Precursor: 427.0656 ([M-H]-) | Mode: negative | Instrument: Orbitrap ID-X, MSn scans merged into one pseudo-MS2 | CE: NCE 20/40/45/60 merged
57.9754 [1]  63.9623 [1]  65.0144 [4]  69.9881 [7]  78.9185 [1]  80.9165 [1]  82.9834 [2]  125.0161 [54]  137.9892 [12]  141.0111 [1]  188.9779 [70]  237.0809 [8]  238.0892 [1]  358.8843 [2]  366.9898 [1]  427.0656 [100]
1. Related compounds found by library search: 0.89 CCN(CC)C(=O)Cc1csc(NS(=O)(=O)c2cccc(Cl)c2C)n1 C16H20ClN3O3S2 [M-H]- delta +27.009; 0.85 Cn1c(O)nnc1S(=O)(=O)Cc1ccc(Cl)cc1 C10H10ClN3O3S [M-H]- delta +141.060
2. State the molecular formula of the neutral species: C17H21ClN4O3S2
3. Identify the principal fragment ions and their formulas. 237.0809 C10H13N4OS-, 188.9779 C7H6ClO2S-, 125.0161 C7H6Cl-
4. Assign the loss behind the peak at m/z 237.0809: C7H7ClO2S
5. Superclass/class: Benzenoids > Benzene and substituted derivatives > Benzenesulfonamides
6. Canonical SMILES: S(=O)(=O)(Nc1nc(CC(=O)N2CCN(C)CC2)cs1)c1cccc(Cl)c1C
